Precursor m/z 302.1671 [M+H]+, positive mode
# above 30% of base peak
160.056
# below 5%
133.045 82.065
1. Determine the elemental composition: C17H20FN3O
2. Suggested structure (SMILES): NC(=O)CC1CCN(Cc2ccc(F)c3cccnc23)CC1
3. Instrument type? Bruker timsTOF Pro 2
4. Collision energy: 40 eV
5. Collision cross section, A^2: 167.7
